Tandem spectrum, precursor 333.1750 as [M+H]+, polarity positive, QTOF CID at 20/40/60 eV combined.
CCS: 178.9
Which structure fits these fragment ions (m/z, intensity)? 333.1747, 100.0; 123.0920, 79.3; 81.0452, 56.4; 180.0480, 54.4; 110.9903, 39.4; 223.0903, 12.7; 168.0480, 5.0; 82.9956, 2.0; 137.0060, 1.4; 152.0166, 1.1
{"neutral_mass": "332.1671", "precursor_ion": "C17H25N4OS+", "formula": "C17H24N4OS", "rdbe": "8", "smiles": "CC(C)n1ccnc1CN1CCCN(C(=O)c2ccsc2)CC1"}
